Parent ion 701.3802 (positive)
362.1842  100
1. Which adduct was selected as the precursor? [2M+Na]+
2. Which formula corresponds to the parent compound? C20H25N3O2
3. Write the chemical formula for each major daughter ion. 362.1842 C20H25N3NaO2+
4. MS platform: Bruker timsTOF Pro 2
5. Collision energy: stepped 20/40/60 eV
6. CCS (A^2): 263.5
